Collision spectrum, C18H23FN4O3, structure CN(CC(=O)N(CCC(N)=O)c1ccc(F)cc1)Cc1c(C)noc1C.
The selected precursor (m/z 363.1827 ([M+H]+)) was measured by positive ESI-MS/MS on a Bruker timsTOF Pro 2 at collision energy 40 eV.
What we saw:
Strong [> 30 %]: 124.056 [C7H7FN+] 110.060 [C6H8NO+] 68.050 [C4H6N+]
Medium [5–30 %]: 183.093 [C9H12FN2O+] 166.066 [C9H9FNO+]
Weak [≤ 5 %]: 195.094 [C10H12FN2O+] 98.060 [C5H8NO+]
